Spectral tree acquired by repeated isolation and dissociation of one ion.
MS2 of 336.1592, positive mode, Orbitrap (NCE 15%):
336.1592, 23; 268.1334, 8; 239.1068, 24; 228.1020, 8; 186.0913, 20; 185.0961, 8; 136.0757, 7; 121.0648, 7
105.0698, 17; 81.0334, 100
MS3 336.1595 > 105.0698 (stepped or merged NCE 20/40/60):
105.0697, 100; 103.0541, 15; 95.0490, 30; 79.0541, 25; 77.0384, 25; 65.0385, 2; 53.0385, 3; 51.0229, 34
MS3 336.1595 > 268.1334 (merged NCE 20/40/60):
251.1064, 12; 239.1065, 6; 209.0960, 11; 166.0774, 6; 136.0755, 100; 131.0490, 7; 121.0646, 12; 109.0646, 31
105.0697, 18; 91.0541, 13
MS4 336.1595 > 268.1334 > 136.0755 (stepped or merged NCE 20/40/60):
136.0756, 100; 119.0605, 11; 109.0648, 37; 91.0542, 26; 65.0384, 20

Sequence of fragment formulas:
C21H22NO3+ -(C13H13NO3)-> C8H9+
C21H22NO3+ -(C4H4O)-> C17H18NO2+ -(C9H8O)-> C8H10NO+
Adduct	[M+H]+
Formula	C21H21NO3
Name	N-(furan-2-ylmethyl)-3-(2-hydroxy-5-methylphenyl)-3-phenylpropanamide
Smiles	Cc1ccc(O)c(C(CC(=O)NCc2ccco2)c2ccccc2)c1
